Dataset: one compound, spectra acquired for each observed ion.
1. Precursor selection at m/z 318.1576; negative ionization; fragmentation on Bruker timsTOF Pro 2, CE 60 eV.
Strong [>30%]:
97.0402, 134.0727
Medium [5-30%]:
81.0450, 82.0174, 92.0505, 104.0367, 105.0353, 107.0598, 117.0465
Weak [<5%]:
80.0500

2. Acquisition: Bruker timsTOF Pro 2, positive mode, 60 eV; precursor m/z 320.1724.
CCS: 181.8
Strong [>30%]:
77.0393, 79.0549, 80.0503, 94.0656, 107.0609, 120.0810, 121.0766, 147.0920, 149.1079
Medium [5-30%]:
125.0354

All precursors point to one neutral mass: 319.1649 from 318.1576 as [M-H]-; 319.1651 from 320.1724 as [M+H]+.
formula: C15H21N5O3
fragments: from the [M+H]+ precursor, 149.1079 C9H13N2+; 147.0920 C9H11N2+; 121.0766 C7H9N2+; 107.0609 C6H7N2+; 80.0503 C5H6N+
smiles: COCCn1ncc2c1C(NC(=O)c1cn(C)c(=O)[nH]1)CCC2
